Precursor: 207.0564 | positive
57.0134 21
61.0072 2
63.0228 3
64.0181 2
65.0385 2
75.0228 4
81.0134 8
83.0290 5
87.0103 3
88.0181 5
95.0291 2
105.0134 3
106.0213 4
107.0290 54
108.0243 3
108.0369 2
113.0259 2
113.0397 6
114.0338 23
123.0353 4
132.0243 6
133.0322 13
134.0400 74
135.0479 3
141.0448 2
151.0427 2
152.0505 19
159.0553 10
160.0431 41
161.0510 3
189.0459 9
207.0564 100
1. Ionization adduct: [M+H]+
2. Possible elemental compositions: C10H7FN2O2 (-0.2 ppm), C7H11ClF4 (+2.8 ppm), C12H11ClO (-3.5 ppm); 6 CHNOPSFCl formulas within 5 ppm
3. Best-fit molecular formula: C10H7FN2O2
4. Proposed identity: 1-(2-fluorophenyl)-1H-pyrazole-3-carboxylic acid
5. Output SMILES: O=C(O)c1ccn(-c2ccccc2F)n1
6. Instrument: Orbitrap ID-X, MSn scans merged into one pseudo-MS2
7. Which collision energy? NCE 20/40/60 merged
